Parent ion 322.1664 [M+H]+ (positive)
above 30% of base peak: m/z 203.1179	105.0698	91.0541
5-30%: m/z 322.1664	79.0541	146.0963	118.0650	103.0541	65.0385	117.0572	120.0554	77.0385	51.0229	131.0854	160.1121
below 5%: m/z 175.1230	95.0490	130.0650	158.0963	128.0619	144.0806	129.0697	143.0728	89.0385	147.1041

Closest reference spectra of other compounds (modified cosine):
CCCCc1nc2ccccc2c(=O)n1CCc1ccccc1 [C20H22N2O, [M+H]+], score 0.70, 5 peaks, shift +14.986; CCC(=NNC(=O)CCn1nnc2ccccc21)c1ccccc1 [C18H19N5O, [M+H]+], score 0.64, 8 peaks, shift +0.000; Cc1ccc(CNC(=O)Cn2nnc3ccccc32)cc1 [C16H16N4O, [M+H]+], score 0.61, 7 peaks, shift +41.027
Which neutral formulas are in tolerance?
C18H19N5O (+0.5 ppm), C10H23N7O3S (+2.5 ppm), C7H22ClF2N9O (-3.9 ppm); 13 CHNOPSFCl formulas within 5 ppm
What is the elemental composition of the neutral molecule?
C18H19N5O
Tentative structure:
CCC(Cc1ccccc1)=NNC(=O)Cn1nc2ccccc2n1
Which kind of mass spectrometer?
Orbitrap ID-X, MSn scans merged into one pseudo-MS2
CE:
NCE 20/30/40/60 merged
